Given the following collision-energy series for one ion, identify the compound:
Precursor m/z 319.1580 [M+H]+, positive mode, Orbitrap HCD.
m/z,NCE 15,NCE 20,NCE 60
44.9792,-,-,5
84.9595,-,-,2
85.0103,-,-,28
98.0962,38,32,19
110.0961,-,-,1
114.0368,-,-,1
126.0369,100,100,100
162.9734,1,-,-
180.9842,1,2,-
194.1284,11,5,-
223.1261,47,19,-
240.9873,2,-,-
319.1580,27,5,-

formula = C16H22N4OS
smiles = Cc1nc(C)c(CN2CCC(COc3cnccn3)CC2)s1
name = 2-({1-[(2,4-dimethyl-1,3-thiazol-5-yl)methyl]piperidin-4-yl}methoxy)pyrazine
